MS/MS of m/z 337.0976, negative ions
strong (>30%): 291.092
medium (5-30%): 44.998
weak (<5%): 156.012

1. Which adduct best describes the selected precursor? [M+HCOO]-
2. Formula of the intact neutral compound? C13H16N4O2S
3. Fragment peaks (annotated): 291.092 C13H15N4O2S-
4. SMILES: CCc1cc(NCc2ccc(S(C)(=O)=O)nc2)ncn1
5. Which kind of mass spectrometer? Orbitrap ID-X
6. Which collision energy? NCE 20%
